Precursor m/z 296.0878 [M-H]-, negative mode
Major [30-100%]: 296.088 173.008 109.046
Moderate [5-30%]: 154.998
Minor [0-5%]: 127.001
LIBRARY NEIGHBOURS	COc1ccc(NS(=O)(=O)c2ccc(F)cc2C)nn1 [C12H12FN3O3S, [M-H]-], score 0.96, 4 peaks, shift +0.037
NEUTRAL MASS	297.0947
FORMULA	C13H16FN3O2S
RDBE	7
GROUPS	sulfonamide, benzene ring, pyrazole, aryl fluoride
SMILES	Cc1cc(F)ccc1S(=O)(=O)Nc1c(C)nn(C)c1C
NAME	4-fluoro-2-methyl-N-(1,3,5-trimethyl-1H-pyrazol-4-yl)benzene-1-sulfonamide
INSTRUMENT	Bruker timsTOF Pro 2
COLLISION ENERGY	20/40/60 eV combined
CCS	162.8
